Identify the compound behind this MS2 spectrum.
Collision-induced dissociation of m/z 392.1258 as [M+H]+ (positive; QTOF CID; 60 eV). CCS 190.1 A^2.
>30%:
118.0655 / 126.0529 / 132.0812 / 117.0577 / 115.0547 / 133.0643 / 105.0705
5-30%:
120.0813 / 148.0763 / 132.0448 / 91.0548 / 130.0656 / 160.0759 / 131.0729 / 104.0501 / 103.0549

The [M+H]+ assignment implies a neutral mass of 392.1258 - 1.0073 = 391.1185 Da.
Of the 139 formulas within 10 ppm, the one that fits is C16H20F3N3O3S (+2.0 ppm, RDBE 7).
The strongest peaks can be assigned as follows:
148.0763 C9H10NO+, loss of C7H11F3N2O2S
132.0812 C9H10N+, loss of C7H11F3N2O3S
132.0448 C8H6NO+, loss of C8H15F3N2O2S
126.0529 C4H7F3N+, loss of C12H14N2O3S
120.0813 C8H10N+, loss of C8H11F3N2O3S
118.0655 C8H8N+, loss of C8H13F3N2O3S
117.0577 C8H7N+, loss of C8H14F3N2O3S
115.0547 C9H7+, loss of C7H14F3N3O3S
91.0548 C7H7+, loss of C9H14F3N3O3S; benzyl/tropylium
The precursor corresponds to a C16H20F3N3O3S species with structure O=C1CCCc2cc(S(=O)(=O)N3CCN(CC(F)(F)F)CC3)ccc2N1.
